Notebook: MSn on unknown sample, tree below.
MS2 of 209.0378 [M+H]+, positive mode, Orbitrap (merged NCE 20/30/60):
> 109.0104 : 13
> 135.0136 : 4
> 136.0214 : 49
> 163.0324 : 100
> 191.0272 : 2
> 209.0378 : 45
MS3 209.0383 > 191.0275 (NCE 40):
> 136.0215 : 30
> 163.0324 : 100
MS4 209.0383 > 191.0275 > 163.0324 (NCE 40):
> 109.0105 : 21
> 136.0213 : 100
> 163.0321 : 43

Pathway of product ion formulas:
C9H9N2O2S+ -(H2O)-> C9H7N2OS+ -(CO)-> C8H7N2S+
1. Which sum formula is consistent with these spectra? C9H8N2O2S
2. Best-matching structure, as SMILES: c1(NCC(=O)O)nc2ccccc2s1
